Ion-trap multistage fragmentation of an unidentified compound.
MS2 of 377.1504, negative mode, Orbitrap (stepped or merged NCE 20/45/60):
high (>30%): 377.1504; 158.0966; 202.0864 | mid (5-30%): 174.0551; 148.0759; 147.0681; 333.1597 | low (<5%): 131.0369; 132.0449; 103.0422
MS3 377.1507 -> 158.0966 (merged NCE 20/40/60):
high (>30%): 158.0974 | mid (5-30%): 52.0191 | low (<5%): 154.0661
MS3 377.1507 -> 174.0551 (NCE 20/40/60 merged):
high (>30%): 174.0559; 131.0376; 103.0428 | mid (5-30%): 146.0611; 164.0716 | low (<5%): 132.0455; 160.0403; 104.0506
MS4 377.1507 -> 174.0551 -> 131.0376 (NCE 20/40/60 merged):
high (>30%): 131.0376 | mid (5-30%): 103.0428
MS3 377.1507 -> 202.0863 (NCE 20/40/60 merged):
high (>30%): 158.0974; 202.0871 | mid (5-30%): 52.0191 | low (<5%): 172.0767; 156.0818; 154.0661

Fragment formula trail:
C22H21N2O4- -(C11H9NO4)-> C11H12N-
C22H21N2O4- -(C12H13NO2)-> C10H8NO2- -(C2H3O)-> C8H5NO-
C22H21N2O4- -(C10H9NO2)-> C12H12NO2-
Question: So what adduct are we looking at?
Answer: [M-H]-
Question: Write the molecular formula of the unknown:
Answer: C22H22N2O4
Question: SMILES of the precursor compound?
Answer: CC(=O)Nc1ccc(CC(=O)N2CCCC3(C2)OC(=O)c2ccccc23)cc1
